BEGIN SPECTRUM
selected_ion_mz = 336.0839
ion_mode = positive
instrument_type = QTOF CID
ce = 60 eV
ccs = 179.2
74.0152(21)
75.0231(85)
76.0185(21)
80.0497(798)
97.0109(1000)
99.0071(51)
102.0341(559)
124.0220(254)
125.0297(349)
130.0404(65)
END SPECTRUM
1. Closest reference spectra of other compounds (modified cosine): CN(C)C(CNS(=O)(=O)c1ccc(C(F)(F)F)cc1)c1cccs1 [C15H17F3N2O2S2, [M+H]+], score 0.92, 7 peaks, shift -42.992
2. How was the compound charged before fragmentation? [M+H]+
3. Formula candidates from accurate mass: C15H17N3O2S2 (+1.2 ppm), C11H13F3N5O2P (+2.2 ppm), C13H14N5O4P (-5.1 ppm); 86 CHNOPSFCl formulas within 10 ppm
4. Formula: C15H17N3O2S2
5. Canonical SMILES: CN(C)C(CNS(=O)(=O)c1ccc(C#N)cc1)c1cccs1
6. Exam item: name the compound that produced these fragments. 4-cyano-N-[2-(dimethylamino)-2-(thiophen-2-yl)ethyl]benzene-1-sulfonamide
